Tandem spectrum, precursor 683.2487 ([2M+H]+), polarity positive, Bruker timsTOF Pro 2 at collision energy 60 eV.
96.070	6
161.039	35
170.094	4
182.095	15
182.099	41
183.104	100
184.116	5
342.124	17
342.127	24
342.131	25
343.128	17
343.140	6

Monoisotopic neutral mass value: 341.1198. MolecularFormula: C18H19N3O2S. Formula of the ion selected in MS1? C36H39N6O4S2+. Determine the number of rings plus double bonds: 11. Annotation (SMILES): Cc1n[nH]c(C)c1S(=O)(=O)N(C)c1ccc(-c2ccccc2)cc1.
